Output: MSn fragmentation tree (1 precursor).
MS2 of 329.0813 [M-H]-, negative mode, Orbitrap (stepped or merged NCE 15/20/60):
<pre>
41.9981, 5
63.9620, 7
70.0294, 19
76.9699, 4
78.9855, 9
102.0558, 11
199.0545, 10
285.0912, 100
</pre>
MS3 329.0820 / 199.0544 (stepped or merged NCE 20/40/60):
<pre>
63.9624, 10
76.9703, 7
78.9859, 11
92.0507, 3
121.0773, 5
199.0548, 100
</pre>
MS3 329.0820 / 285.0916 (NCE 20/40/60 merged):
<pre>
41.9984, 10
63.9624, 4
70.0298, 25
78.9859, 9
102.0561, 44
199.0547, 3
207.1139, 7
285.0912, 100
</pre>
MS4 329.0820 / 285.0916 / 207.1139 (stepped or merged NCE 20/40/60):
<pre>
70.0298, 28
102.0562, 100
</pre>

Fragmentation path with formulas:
C13H17N2O6S-, minus C5H6O4 gives C8H11N2O2S-
C13H17N2O6S-, minus CO2 gives C12H17N2O4S-, minus CH2O2S gives C11H15N2O2-
FORMULA: C13H18N2O6S
SMILES: C(NC(=O)C(C)(OC)C(=O)O)c1ccccc1NS(C)(=O)=O
